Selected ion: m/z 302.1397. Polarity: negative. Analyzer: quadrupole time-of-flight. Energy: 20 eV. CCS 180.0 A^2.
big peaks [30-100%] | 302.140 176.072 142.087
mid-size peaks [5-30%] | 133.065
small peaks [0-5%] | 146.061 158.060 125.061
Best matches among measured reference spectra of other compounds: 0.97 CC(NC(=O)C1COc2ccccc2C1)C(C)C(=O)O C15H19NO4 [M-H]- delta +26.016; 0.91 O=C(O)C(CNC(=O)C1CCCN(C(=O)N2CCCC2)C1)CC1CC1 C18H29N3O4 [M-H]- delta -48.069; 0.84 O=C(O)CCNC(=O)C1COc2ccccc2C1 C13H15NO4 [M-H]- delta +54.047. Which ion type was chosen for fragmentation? [M-H]-. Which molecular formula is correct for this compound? C17H21NO4. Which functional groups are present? carboxylic acid, amide, benzene ring. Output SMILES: O=C(O)C(CNC(=O)C1COc2ccccc2C1)CC1CC1.
